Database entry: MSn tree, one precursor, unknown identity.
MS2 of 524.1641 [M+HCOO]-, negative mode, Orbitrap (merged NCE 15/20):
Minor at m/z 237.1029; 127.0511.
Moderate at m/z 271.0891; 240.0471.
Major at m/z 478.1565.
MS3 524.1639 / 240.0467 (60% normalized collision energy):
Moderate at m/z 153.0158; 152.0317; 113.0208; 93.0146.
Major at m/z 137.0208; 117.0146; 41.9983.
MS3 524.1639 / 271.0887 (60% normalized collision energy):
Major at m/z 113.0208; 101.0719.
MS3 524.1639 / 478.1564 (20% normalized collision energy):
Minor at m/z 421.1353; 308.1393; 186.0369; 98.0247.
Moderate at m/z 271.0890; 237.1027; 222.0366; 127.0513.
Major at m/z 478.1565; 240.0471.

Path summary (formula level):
C27H24F2N3O6-, minus CH2O2 gives C26H22F2N3O4-
Molecular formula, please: C26H23F2N3O4
Structural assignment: CC(NC(=O)C(O)c1cc(F)cc(F)c1)C(=O)NC1C(=O)N(C)c2ccccc2-c2ccccc21
